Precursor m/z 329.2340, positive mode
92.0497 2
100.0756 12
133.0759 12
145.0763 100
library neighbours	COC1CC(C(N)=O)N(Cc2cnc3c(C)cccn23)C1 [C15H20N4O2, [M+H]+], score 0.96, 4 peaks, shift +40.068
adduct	[M+H]+
formula	C19H28N4O
precursor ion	C19H29N4O+
fragments	145.0763 C9H9N2+; 133.0759 C8H9N2+; 100.0756 C5H10NO+
groups	tertiary amine; pyridine; piperidine; morpholine; imidazole
name	4-{[1-({7-methylimidazo[1,2-a]pyridin-3-yl}methyl)piperidin-3-yl]methyl}morpholine
smiles	Cc1ccn2c(CN3CCCC(CN4CCOCC4)C3)cnc2c1
instrument	Bruker timsTOF Pro 2
collision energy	40 eV
ccs	180.3
